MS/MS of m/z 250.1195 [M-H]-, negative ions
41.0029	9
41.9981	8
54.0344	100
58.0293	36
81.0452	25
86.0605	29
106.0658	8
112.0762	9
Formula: C12H17N3O3
Instrument: Orbitrap ID-X
Collision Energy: NCE 60
